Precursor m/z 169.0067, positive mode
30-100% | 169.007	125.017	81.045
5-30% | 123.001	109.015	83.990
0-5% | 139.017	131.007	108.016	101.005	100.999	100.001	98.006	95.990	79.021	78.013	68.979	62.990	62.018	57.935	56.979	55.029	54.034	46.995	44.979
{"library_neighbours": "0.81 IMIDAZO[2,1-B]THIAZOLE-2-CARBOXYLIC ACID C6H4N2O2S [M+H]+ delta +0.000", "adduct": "[M+H]+", "formula": "C6H4N2O2S", "fragments": "125.017 C5H5N2S+, 123.001 C5H3N2S+", "neutral_losses": "CO2 (carbon dioxide) to 125.017, CH2O2 (formic acid (or H2O + CO)) to 123.001", "smiles": "C(=O)(O)c1csc2nccn12", "instrument": "Orbitrap ID-X", "collision_energy": "stepped or merged NCE 20/45/60"}
